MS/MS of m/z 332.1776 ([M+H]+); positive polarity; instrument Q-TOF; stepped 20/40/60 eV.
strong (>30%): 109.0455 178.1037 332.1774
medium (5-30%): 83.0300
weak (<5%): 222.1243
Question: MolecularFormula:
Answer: C18H22FN3O2
Question: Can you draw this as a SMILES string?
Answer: CCc1cc(CNC(=O)C2CCCN2Cc2ccc(F)cc2)on1
Question: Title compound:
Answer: N-[(3-ethyl-1,2-oxazol-5-yl)methyl]-1-[(4-fluorophenyl)methyl]pyrrolidine-2-carboxamide
